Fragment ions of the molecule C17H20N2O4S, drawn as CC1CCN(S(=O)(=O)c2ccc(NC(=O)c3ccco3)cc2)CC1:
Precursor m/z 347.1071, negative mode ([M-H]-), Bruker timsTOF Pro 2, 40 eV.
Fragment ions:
TALL: 185.0487 [C11H7NO2-]
MEDIUM: 117.0223 [C7H3NO-], 181.9928 [C7H4NO3S-], 201.0438, 279.0807 [C13H15N2O3S-], 347.1080 [C17H19N2O4S-]
SHORT: 67.0200 [C4H3O-], 253.1013 [C12H17N2O2S-]
